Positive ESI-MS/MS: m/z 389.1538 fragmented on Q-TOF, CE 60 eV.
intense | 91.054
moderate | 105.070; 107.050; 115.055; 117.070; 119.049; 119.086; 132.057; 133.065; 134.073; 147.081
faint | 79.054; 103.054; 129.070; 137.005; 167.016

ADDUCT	[M+H]+
FORMULA	C20H24N2O4S
RDBE	10
SMILES	CCC(NC(=O)c1cc2c(s1)CCOC2)c1ccccc1OCC(=O)NC
NAME	N-(1-{2-[(methylcarbamoyl)methoxy]phenyl}propyl)-4H,6H,7H-thieno[3,2-c]pyran-2-carboxamide
